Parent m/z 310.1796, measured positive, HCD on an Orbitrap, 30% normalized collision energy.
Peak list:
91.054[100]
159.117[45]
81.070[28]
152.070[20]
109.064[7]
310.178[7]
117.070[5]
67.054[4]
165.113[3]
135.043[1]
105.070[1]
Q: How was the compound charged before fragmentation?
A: [M+H]+
Q: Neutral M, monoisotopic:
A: 309.1729
Q: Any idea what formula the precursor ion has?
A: C20H24NO2+
Q: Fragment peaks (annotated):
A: 159.117 C12H15+; 152.070 C8H10NO2+; 117.070 C9H9+; 109.064 C7H9O+; 91.054 C7H7+; 81.070 C6H9+; 67.054 C5H7+
Q: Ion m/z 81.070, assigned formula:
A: C6H9+
Q: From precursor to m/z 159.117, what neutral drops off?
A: C8H9NO2
Q: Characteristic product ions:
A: 91.054 = benzyl/tropylium
Q: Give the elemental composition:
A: C20H23NO2
Q: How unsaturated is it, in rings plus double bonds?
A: 10
Q: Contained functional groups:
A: amide, methoxy, benzene ring
Q: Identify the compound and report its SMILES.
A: COc1cccc(C(=O)NC(c2ccccc2)C2CCCC2)c1
